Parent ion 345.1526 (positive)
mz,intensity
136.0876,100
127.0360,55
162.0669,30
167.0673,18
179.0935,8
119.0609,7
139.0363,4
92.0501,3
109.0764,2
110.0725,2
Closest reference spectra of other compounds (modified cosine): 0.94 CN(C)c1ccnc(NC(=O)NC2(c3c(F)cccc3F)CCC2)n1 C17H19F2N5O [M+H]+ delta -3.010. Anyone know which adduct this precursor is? [M+H]+. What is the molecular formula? C18H18F2N4O. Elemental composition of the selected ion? C18H19F2N4O+. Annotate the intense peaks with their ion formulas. 179.0935 C8H11N4O+, 167.0673 C10H9F2+, 162.0669 C8H8N3O+, 139.0363 C8H5F2+, 127.0360 C7H5F2+, 119.0609 C7H7N2+. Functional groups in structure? urea, benzene ring, aryl fluoride. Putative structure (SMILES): O=C(Nc1ccc(C2CC2)nn1)NC1(c2c(F)cccc2F)CCC1. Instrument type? Bruker timsTOF Pro 2. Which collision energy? 40 eV. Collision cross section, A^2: 179.2.
